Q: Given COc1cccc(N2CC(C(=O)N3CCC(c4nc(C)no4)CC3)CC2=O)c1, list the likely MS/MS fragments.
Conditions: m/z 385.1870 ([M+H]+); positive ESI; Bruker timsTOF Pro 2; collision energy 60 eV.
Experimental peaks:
# M/Z	Rel. Int.	label
77.039	0.10	C6H5+
78.046	0.04	C6H6+
79.054	0.02	C6H7+
84.081	0.02	C5H10N+
92.026	0.03
93.057	0.09	C6H7N+
94.041	0.03
104.050	0.03	C7H6N+
107.049	0.05	C7H7O+
108.057	0.30	C5H6N3+
112.076	0.03	C6H10NO+
120.044	0.03	C7H6NO+
121.053	0.18
136.076	1.00	C8H10NO+
168.114	0.04	C8H14N3O+
Ion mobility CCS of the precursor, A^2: 190.8
